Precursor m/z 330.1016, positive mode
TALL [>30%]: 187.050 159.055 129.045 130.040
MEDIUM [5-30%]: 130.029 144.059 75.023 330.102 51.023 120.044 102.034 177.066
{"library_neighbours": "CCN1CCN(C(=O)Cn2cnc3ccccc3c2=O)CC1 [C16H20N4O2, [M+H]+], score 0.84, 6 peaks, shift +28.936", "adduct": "[M+H]+", "neutral_mass": "329.0946", "formula": "C15H15N5O2S", "precursor_ion": "C15H16N5O2S+", "fragments": "187.050 C10H7N2O2+; 159.055 C9H7N2O+; 144.059 C5H10N3S+; 130.029 C8H4NO+; 129.045 C8H5N2+", "rdbe": "11", "smiles": "CCCc1nnc(NC(=O)Cn2cnc3ccccc3c2=O)s1", "instrument": "Orbitrap ID-X, MSn scans merged into one pseudo-MS2", "collision_energy": "stepped or merged NCE 15/20/40/60"}
